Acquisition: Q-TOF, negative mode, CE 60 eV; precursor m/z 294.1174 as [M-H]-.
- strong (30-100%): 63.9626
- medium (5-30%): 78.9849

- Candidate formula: C15H21NO3S
- Key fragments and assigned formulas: 78.9849 CH3O2S-, 63.9626 O2S-
- Please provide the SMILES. CCS(=O)(=O)CCNC(=O)c1ccc(C)c2c1CCC2
